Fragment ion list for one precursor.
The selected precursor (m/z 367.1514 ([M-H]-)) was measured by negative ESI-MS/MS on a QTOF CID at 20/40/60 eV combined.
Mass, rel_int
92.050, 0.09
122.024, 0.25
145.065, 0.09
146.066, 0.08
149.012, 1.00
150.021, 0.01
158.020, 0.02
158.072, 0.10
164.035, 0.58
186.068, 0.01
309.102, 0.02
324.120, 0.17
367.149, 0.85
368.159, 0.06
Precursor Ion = C18H19N6O3-
Fragments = 164.035 C8H6NO3-, 92.050 C6H6N-
Formula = C18H20N6O3
Rdbe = 12
Smiles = COc1ccc(NC(=O)CNc2cccc(-n3nnnc3C)c2)cc1OC
Name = N-(3,4-dimethoxyphenyl)-2-{[3-(5-methyl-1H-1,2,3,4-tetrazol-1-yl)phenyl]amino}acetamide
